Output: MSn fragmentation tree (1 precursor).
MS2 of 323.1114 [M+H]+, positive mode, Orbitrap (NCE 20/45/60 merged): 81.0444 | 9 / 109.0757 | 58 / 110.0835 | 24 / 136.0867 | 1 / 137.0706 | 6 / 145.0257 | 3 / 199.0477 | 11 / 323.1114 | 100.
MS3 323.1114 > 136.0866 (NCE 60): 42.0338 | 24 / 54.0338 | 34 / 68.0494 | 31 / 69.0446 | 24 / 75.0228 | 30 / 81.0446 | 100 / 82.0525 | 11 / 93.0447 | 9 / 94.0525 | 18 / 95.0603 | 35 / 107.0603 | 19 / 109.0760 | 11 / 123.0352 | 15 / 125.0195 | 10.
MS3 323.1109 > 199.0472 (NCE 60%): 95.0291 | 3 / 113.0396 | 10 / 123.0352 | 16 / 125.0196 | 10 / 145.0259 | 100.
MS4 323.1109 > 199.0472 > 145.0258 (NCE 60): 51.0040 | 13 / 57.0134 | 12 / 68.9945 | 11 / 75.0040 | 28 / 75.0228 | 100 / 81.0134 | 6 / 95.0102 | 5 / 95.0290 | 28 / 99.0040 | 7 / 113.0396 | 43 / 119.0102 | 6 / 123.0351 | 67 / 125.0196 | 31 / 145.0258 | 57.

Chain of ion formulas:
C15H14F3N4O+ -(C6H8N2O)-> C9H6F3N2+ -(C2H2N2)-> C7H4F3+
What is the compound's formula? C15H13F3N4O. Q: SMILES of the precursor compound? CCc1nccn1Cc1nc(-c2cccc(C(F)(F)F)c2)no1. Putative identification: 5-[(2-ethyl-1H-imidazol-1-yl)methyl]-3-[3-(trifluoromethyl)phenyl]-1,2,4-oxadiazole.
